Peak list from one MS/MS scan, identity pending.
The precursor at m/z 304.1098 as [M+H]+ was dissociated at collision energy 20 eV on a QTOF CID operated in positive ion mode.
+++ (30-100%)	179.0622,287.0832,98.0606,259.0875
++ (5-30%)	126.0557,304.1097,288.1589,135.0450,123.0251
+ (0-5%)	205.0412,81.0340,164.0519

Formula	C15H14FN3O3
Groups	amide, benzene ring, aryl fluoride
Smiles	NC(=O)C1CCC1C(=O)Nc1cc(-c2cccc(F)c2)on1
